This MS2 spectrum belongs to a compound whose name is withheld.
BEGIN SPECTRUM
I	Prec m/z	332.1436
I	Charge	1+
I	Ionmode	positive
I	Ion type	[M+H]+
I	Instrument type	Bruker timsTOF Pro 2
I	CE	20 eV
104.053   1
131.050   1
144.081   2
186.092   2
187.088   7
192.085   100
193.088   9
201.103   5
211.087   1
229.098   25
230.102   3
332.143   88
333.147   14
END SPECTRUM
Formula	C17H21N3O2S
Groups	amide; tertiary amine; thioether; benzene ring
Smiles	Cc1cc(CNC(=O)C(c2ccccc2)N2CCSCC2)no1
